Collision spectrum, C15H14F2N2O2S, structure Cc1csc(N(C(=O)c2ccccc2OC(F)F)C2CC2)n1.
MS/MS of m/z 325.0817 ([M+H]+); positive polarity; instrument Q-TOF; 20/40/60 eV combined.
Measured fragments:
ion at 74.015, 3 "C6H2+"
ion at 75.023, 9 "C6H3+"
ion at 95.029, 57 "C6H4F+"
ion at 121.029, 8 "C7H5O2+"
ion at 123.024, 50 "C7H4FO+"
ion at 171.026, 100 "C8H5F2O2+"
ion at 185.055, 6
ion at 210.073, 5 "C11H10F2NO+"
ion at 305.076, 7 "C15H14FN2O2S+"
ion at 325.082, 30 "C15H15F2N2O2S+"
Ion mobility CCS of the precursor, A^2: 163.5
